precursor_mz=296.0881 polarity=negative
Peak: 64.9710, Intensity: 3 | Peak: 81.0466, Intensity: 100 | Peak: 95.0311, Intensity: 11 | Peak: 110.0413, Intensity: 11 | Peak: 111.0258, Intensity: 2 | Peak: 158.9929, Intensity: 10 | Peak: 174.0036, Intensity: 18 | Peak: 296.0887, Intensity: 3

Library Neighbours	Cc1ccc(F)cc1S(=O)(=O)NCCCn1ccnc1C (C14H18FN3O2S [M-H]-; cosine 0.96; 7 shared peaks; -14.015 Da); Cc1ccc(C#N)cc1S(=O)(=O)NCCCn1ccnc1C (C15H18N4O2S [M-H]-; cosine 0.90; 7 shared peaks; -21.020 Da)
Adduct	[M-H]-
Neutral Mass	297.0947
Formula	C13H16FN3O2S
Precursor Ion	C13H15FN3O2S-
Fragments	174.0036 C6H5FNO2S-, 158.9929 C6H4FO2S-, 95.0311 C6H4F-
Groups	sulfonamide; benzene ring; imidazole; aryl fluoride
Smiles	Cc1nccn1CCCNS(=O)(=O)c1cccc(F)c1
Instrument	Bruker timsTOF Pro 2
Collision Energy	40 eV
Ccs	167.6
